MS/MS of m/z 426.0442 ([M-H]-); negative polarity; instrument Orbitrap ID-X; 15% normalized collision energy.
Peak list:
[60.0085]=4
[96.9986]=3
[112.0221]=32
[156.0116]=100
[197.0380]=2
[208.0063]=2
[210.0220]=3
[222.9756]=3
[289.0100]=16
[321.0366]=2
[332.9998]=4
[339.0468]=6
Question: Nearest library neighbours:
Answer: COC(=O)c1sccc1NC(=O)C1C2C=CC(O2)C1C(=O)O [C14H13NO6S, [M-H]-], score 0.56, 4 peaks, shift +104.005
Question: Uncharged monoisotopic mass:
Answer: 427.0508
Question: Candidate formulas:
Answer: C12H13F4N7O2S2 (+1.5 ppm), C16H17N3O7S2 (+1.6 ppm), C18H16Cl2F5NO (-3.4 ppm), C22H10ClF4N3 (+3.6 ppm); 135 CHNOPSFCl formulas within 5 ppm
Question: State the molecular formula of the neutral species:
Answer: C16H17N3O7S2
Question: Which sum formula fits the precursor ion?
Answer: C16H16N3O7S2-
Question: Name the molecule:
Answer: cefoxitin
Question: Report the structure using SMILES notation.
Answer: COC1(NC(=O)Cc2cccs2)C(=O)N2C(C(=O)O)=C(COC(N)=O)CSC21
